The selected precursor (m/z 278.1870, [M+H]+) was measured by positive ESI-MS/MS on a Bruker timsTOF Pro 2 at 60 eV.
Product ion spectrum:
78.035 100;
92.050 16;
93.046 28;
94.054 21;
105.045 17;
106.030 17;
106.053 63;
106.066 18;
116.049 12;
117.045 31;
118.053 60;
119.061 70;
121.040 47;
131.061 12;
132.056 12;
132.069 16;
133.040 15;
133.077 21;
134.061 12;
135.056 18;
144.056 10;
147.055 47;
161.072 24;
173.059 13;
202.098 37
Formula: C15H23N3O2
Groups: amide, alcohol, aniline nitrogen, pyridine
Smiles: C=CCNC(=O)c1ccc(NCC(O)CC(C)C)nc1
